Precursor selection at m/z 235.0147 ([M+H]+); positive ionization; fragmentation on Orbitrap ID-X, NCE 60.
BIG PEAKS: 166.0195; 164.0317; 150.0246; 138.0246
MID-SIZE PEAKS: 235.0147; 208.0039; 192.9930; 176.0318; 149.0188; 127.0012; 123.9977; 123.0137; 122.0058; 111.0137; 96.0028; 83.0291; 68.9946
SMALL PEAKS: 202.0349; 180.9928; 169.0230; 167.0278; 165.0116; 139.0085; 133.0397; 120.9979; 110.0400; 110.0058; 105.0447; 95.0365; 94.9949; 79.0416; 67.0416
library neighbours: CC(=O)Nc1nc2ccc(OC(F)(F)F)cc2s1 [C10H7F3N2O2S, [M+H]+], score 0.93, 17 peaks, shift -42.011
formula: C8H5F3N2OS
class: Benzothiazoles
smiles: Nc1nc2ccc(OC(F)(F)F)cc2s1
name: riluzole
